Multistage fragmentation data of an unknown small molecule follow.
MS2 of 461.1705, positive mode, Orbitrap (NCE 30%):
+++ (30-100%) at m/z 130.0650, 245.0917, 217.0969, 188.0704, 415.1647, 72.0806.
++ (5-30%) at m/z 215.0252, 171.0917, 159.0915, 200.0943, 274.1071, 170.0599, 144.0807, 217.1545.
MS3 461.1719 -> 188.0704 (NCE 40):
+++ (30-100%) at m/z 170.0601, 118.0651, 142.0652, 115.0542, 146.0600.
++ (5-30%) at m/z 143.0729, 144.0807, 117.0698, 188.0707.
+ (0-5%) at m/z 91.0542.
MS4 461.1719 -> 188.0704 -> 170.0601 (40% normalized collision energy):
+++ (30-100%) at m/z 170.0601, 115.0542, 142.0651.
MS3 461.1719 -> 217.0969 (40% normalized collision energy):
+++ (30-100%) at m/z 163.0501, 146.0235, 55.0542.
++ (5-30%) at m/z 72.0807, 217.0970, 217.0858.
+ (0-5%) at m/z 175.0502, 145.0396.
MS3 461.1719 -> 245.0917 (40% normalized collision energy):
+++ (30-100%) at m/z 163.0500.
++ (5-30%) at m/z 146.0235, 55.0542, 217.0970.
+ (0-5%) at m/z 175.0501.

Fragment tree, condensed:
C26H25N2O6+ -(C15H15NO4)-> C11H10NO2+ -(H2O)-> C11H8NO+
C26H25N2O6+ -(C14H12O4)-> C12H13N2O2+
C26H25N2O6+ -(C13H12O3)-> C13H13N2O3+
Which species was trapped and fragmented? [M+H]+
Give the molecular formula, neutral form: C26H24N2O6
Annotated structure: O=C(COc1ccc2c3c(c(=O)oc2c1)CCCC3)NC(Cc1c[nH]c2ccccc12)C(=O)O
